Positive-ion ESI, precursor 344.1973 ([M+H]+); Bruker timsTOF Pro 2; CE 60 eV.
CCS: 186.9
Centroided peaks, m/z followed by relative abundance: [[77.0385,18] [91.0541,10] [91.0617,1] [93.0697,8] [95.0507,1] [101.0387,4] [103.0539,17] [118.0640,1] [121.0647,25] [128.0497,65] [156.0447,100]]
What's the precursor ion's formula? C19H26N3O3+
Which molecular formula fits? C19H25N3O3
Give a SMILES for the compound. Cc1n[nH]c(=O)c(C(=O)NCCc2ccc(OCC(C)C)cc2)c1C
